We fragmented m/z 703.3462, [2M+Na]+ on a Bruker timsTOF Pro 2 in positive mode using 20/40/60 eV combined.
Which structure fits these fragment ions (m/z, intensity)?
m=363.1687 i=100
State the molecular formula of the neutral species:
C20H24N2O3
MS2 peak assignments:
363.1687 C20H24N2NaO3+
